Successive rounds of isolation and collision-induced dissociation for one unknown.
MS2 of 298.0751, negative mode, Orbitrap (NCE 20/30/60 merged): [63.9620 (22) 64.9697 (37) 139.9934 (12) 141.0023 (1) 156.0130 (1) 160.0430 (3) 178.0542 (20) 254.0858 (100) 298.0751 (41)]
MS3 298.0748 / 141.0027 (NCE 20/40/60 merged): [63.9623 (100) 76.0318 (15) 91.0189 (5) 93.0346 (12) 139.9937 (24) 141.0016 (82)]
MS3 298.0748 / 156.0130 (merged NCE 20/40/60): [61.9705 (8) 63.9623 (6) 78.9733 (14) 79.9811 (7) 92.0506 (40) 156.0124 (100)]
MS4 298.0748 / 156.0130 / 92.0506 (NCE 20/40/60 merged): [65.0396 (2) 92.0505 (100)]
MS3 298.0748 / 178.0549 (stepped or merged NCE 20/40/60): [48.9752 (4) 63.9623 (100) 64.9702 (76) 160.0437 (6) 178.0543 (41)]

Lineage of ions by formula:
C13H16NO5S-, minus C7H11NO3 gives C6H5O2S-
C13H16NO5S-, minus C7H10O3 gives C6H6NO2S-
C13H16NO5S-, minus C7H4O2 gives C6H12NO3S-
adduct	[M-H]-
formula	C13H17NO5S
smiles	O=C(O)c1ccc(S(=O)(=O)NCC2CCOCC2)cc1
